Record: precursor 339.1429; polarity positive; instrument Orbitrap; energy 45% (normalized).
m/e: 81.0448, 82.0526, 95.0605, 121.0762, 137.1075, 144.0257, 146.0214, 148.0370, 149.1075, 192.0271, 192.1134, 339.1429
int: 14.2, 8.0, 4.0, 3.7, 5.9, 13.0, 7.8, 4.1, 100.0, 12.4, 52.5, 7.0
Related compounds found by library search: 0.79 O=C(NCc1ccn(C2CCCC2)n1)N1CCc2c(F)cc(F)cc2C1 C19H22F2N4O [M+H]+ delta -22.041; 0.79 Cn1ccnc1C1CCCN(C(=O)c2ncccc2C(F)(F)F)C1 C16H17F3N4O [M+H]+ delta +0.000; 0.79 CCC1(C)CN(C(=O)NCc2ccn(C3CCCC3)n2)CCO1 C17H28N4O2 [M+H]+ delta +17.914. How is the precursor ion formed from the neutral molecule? [M+H]+. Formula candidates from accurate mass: C8H19ClF4N8 (-0.3 ppm), C16H17F3N4O (+0.5 ppm), C8H21F3N6O3S (+2.5 ppm), C21H22O2S (+4.7 ppm); 29 CHNOPSFCl formulas within 5 ppm. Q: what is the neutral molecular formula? C16H17F3N4O. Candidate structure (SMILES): O=C(c1ncccc1C(F)(F)F)N1CCC(Cc2ncc[nH]2)CC1.
